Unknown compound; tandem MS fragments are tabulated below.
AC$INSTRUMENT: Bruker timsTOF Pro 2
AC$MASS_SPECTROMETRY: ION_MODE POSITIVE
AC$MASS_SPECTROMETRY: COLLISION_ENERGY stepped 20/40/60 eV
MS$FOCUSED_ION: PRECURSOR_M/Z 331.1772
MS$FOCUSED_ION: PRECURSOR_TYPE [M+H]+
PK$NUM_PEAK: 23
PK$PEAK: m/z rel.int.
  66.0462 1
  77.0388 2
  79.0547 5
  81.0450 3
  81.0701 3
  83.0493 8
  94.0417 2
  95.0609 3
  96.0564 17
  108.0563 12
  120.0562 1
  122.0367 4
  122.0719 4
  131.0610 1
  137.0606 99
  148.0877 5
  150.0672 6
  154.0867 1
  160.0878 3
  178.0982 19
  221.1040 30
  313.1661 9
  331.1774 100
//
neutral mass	330.1692
fragments	221.1040 C10H13N4O2+; 178.0982 C9H12N3O+; 137.0606 C8H9O2+
formula	C17H22N4O3
smiles	CCc1cc(C)c(C(=O)NC2CCOCC2Nc2ccncn2)o1
